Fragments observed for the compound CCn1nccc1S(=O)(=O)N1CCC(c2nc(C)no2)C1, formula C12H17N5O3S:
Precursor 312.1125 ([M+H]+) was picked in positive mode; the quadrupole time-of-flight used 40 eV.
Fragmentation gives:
[159.0230, 32]|[154.0982, 21]|[130.9916, 100]|[125.0718, 32]|[118.9915, 50]|[111.0559, 22]|[83.0250, 19]|[68.0505, 25]
